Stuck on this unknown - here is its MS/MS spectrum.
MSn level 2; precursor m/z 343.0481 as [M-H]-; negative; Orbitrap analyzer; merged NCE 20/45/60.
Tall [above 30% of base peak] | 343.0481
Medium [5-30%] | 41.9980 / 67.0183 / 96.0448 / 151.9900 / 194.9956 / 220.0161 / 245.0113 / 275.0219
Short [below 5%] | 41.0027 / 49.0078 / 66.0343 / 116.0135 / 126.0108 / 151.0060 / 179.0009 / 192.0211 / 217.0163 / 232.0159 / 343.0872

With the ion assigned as [M-H]-, the free molecule has mass 343.0481 + 1.0073 = 344.0554.
59 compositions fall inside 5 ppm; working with C17H13ClN2O4 (-2.9 ppm; RDBE 12).
Fragment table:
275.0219 C13H8ClN2O3-, loss of C4H4O
245.0113 C12H6ClN2O2-, loss of C5H6O2
220.0161 C11H7ClNO2-, loss of C6H5NO2
194.9956 C8H4ClN2O2-, loss of C9H8O2
151.9900 C7H3ClNO-, loss of C10H9NO3
116.0135 C7H2NO-, loss of C10H10ClNO3
96.0448 C5H6NO-, loss of C12H6ClNO3
67.0183 C4H3O-, loss of C13H9ClN2O3
41.9980 CNO-, loss of C16H12ClNO3; cyanate
Substructure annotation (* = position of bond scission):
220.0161 *c1cc(Cl)ccc1NC(=O)c1ccco1
194.9956 *NC(=O)c1cc(Cl)ccc1NC(*)=O
96.0448 *NCc1ccco1
The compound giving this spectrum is N-(4-chloro-2-{[(2-furylmethyl)amino]carbonyl}phenyl)-2-furamide, C17H13ClN2O4, SMILES O=C(Nc1ccc(Cl)cc1C(=O)NCc1ccco1)c1ccco1.
